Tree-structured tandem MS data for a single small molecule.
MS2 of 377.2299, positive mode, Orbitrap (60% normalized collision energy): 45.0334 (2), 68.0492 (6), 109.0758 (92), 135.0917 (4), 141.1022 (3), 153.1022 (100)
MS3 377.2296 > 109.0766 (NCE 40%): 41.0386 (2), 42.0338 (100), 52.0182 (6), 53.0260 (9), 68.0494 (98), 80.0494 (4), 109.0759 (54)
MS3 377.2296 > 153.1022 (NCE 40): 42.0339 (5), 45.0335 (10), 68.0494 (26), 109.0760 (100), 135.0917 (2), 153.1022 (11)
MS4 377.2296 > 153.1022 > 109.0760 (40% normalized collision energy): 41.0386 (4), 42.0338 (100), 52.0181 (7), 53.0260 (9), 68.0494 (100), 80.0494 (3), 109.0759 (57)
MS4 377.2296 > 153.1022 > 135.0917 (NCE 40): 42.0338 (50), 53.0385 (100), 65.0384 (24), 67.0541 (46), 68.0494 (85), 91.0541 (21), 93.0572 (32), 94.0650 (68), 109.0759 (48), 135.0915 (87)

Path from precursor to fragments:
C18H29N6O3+ -(C12H20N4O3)-> C6H9N2+
C18H29N6O3+ -(C10H16N4O2)-> C8H13N2O+ -(C2H4O)-> C6H9N2+
C18H29N6O3+ -(C10H16N4O2)-> C8H13N2O+ -(H2O)-> C8H11N2+
ADDUCT: [M+H]+
FORMULA: C18H28N6O3
SMILES: Cc1nn(CCO)c(C)c1CNC1CCN(c2cc(=O)n(C)c(=O)n2C)C1
